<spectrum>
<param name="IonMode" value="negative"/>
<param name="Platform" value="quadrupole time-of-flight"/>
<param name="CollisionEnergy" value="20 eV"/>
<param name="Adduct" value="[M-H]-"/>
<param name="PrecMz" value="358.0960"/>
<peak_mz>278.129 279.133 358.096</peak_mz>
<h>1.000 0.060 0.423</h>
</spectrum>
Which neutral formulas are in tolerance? C18H18ClN3O3 (-1.1 ppm), C10H23FN5O2PS2 (+5.0 ppm), C12H23Cl2N3O5 (+5.0 ppm), C17H23Cl2NO3 (-6.2 ppm), C12H20ClF2N3O5 (-7.5 ppm); 90 CHNOPSFCl formulas within 10 ppm. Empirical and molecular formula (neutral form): C18H18ClN3O3. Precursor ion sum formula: C18H17ClN3O3-. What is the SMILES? O=C(NCC1CC(=O)N(C2CC2)C1c1cccnc1)c1ccoc1Cl. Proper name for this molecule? 2-chloro-N-{[(2R,3S)-1-cyclopropyl-5-oxo-2-(pyridin-3-yl)pyrrolidin-3-yl]methyl}furan-3-carboxamide.
